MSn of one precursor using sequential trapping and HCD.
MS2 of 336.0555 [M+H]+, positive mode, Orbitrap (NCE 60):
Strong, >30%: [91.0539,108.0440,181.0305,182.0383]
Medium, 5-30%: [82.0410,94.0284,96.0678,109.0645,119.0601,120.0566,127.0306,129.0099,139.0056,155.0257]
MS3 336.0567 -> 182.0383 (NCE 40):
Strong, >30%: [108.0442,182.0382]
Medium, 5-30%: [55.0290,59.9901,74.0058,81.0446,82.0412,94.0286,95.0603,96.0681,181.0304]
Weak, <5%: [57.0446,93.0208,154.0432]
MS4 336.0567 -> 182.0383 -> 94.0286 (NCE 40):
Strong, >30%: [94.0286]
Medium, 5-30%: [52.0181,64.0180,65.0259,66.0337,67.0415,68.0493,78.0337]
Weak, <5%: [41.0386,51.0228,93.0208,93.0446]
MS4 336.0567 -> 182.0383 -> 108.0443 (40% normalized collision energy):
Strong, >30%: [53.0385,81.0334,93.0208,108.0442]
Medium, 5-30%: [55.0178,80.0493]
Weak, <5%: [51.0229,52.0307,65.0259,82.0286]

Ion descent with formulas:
C15H15ClN3O2S+ -(C8H7ClO)-> C7H8N3OS+
MolecularFormula:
C15H14ClN3O2S
Compound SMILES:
Cn1c(SCCOc2ccc(Cl)cc2)nnc1-c1ccco1
